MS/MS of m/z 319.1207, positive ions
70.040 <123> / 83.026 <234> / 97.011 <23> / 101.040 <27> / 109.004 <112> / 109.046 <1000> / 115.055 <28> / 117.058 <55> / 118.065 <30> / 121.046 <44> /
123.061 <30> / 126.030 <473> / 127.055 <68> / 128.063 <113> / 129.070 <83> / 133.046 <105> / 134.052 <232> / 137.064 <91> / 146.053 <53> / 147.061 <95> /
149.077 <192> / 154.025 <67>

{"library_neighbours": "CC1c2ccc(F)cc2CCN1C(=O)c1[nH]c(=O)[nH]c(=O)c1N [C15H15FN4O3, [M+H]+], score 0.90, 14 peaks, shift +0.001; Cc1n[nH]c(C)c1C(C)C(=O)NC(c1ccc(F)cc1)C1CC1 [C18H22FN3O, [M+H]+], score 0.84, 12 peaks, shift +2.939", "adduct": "[M+H]+", "formula": "C15H15FN4O3", "fragments": "149.077 C10H10F+, 134.052 C9H7F+, 133.046 C9H6F+, 126.030 C4H4N3O2+, 109.046 C7H6F+", "smiles": "CC1c2cc(F)ccc2CCN1C(=O)c1[nH]c(=O)[nH]c(=O)c1N", "instrument": "Bruker timsTOF Pro 2", "collision_energy": "60 eV", "ccs": "170.9"}
